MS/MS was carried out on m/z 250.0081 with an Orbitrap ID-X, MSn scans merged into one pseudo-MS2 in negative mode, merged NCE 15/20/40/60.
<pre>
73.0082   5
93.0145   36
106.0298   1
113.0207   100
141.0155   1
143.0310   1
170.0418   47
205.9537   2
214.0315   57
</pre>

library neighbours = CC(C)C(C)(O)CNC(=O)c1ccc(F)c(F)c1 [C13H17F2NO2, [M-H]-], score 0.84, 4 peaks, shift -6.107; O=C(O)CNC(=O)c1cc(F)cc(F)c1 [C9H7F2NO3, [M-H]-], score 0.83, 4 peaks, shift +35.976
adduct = [M+Cl]-
candidate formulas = C6H14ClNO3S (+1.9 ppm), C7H9F4NS (-2.3 ppm), C5H14NO4PS (+2.7 ppm), C9H7F2NO3 (-3.3 ppm); 8 CHNOPSFCl formulas within 5 ppm
formula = C9H7F2NO3
smiles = O=C(O)CNC(=O)c1ccc(F)c(F)c1
